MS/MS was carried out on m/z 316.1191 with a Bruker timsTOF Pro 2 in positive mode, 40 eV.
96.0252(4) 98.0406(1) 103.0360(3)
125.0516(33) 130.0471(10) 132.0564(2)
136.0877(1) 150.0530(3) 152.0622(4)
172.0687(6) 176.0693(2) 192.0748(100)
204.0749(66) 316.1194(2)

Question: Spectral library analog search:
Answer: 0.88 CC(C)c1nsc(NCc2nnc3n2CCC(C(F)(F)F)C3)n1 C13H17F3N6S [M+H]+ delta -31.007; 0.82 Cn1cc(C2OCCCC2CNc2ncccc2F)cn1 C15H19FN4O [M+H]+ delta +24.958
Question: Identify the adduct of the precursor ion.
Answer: [M+H]+
Question: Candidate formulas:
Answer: C18H13N5O (-0.6 ppm), C12H20F3NO3S (+0.7 ppm), C18H21NS2 (+0.9 ppm), C13H13F4N5 (+3.5 ppm), C14H21NO5S (-7.0 ppm); 41 CHNOPSFCl formulas within 10 ppm
Question: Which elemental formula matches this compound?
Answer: C13H13F4N5
Question: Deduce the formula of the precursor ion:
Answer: C13H14F4N5+
Question: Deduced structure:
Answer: Fc1cccc(NCc2nnc3n2CC(C(F)(F)F)CC3)n1
